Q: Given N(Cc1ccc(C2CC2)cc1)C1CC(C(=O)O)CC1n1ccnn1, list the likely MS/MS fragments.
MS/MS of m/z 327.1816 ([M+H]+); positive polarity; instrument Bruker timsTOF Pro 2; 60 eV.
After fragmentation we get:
# +++ >30%
91.055, 115.054, 116.062, 131.086
# ++ 5-30%
103.055, 128.062, 129.070
# + <5%
77.039, 105.070, 127.055, 136.040
